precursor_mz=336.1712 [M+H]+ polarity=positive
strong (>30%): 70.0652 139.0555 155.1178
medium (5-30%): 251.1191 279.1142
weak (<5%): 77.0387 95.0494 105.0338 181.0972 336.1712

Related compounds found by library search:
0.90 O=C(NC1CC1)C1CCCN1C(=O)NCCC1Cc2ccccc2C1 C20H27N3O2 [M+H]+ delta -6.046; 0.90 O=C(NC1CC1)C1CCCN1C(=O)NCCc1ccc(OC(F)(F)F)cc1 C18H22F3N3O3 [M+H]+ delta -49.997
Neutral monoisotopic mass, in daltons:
335.1645
Neutral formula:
C17H22FN3O3
Q: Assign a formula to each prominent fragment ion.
279.1142 C14H16FN2O3+; 251.1191 C13H16FN2O2+; 155.1178 C8H15N2O+; 139.0555 C8H8FO+; 105.0338 C7H5O+; 70.0652 C4H8N+
To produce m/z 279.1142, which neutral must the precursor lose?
C3H7N
Write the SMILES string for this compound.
COc1ccc(CNC(=O)N2CCCC2C(=O)NC2CC2)cc1F
Instrument:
Orbitrap ID-X
Collision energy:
stepped or merged NCE 15/20/60
